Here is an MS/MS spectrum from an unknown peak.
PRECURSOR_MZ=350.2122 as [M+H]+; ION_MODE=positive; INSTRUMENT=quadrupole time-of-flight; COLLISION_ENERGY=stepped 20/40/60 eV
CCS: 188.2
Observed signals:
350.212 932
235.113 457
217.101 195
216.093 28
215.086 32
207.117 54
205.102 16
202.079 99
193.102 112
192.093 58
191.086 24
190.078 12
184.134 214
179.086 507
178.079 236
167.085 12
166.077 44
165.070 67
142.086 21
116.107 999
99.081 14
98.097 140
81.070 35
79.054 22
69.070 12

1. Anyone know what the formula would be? C23H27NO2
2. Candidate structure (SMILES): c12cc(CCCC(=O)N3CCC(CO)CC3)ccc1Cc1ccccc1-2
